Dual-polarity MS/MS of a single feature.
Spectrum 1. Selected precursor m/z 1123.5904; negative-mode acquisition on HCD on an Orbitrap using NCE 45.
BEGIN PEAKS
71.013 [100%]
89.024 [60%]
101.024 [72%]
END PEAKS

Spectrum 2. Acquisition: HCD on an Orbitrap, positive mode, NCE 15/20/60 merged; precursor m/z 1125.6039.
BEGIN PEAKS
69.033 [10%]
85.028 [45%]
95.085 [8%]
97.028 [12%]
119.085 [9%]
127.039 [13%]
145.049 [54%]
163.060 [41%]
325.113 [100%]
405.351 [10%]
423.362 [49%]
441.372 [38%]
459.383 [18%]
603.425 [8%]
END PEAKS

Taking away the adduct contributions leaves 1124.5977 from 1123.5904 as [M-H]-; 1124.5966 from 1125.6039 as [M+H]+.
{"formula": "C54H92O24", "fragments": "from the [M+H]+ precursor, 163.060 C6H11O5+; 145.049 C6H9O4+; 127.039 C6H7O3+; 97.028 C5H5O2+; 85.028 C4H5O2+", "np_class": "Terpenoids; Triterpenoids; Cucurbitane triterpenoids", "smiles": "CC(CCC(OC1OC(COC2OC(CO)C(O)C(O)C2O)C(O)C(O)C1OC1OC(CO)C(O)C(O)C1O)C(C)(C)O)C1CCC2(C)C3CC=C4C(CCC(OC5OC(CO)C(O)C(O)C5O)C4(C)C)C3(C)C(O)CC12C", "name": "Siamenoside I", "main_genus": "Siraitia"}
